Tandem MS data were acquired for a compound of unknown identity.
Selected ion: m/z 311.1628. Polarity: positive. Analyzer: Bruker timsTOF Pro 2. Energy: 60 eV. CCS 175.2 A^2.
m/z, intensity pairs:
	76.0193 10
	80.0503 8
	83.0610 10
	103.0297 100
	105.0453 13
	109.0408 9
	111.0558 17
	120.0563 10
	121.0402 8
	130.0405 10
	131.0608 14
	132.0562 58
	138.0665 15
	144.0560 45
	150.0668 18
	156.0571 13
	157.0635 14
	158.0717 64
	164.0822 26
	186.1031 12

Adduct [M+H]+ -> M = 311.1628 - 1.0073 = 310.1555 Da
Exam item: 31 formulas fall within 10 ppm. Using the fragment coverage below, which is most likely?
C13H19FN6O2 +0.6 ppm, 97%
C14H23N4O2P -1.1 ppm, 97%
C16H18N6O +4.2 ppm, 100%
C13H22N6OS -6.6 ppm, 97%
Result: C16H18N6O (+4.2 ppm, RDBE 11). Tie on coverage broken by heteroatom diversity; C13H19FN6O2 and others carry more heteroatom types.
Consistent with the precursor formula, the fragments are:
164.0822 C8H10N3O+, loss of C8H9N3
158.0717 C9H8N3+, loss of C7H11N3O
150.0668 C7H8N3O+, loss of C9H11N3
144.0560 C8H6N3+, loss of C8H13N3O
138.0665 C6H8N3O+, loss of C10H11N3
132.0562 C7H6N3+, loss of C9H13N3O
131.0608 C8H7N2+, loss of C8H12N4O
111.0558 C5H7N2O+, loss of C11H12N4
103.0297 C6H3N2+, loss of C10H16N4O
The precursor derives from 6-{[1-(4-methyl-3-oxo-3,4-dihydropyrazin-2-yl)piperidin-3-yl]amino}pyridine-3-carbonitrile (C16H18N6O), SMILES Cn1ccnc(N2CCCC(Nc3ccc(C#N)cn3)C2)c1=O.
